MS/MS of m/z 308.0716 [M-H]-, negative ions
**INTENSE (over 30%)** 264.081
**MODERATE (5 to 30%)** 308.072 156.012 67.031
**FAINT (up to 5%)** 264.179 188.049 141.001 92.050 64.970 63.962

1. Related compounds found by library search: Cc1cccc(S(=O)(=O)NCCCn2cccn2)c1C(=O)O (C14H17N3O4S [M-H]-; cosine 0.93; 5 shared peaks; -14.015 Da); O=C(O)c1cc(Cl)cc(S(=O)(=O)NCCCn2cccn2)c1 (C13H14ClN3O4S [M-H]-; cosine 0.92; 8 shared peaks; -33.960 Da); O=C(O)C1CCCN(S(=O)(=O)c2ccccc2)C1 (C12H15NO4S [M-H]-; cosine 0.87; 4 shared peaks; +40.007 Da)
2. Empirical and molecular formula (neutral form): C13H15N3O4S
3. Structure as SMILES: O=C(O)c1cccc(S(=O)(=O)NCCCn2cccn2)c1
4. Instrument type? Bruker timsTOF Pro 2
5. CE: 20/40/60 eV combined
6. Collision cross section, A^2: 165.8
